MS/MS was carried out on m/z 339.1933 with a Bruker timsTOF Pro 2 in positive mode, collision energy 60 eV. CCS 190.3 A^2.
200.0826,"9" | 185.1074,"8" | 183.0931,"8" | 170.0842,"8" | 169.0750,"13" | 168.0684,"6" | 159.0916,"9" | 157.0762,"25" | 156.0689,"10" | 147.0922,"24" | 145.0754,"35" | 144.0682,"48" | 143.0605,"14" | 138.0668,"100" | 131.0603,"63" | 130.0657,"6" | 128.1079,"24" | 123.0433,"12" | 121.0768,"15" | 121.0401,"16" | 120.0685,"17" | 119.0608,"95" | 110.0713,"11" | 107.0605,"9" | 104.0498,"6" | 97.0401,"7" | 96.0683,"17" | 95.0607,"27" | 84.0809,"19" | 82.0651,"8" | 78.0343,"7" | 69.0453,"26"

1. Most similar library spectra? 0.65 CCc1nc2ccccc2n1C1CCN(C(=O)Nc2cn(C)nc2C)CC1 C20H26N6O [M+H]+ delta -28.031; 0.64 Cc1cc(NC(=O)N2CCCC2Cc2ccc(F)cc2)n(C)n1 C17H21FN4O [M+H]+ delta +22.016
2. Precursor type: [M+H]+
3. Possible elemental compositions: C18H22N6O (+1.5 ppm), C20H31ClS (+7.5 ppm), C15H26N6OS (-8.4 ppm); 36 CHNOPSFCl formulas within 10 ppm
4. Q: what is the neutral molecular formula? C18H22N6O
5. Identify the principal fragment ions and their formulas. 138.0668 C6H8N3O+; 131.0603 C8H7N2+; 119.0608 C7H7N2+
6. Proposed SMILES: Cc1n[nH]c(C)c1NC(=O)N1CCC(c2c[nH]c3ncccc23)CC1
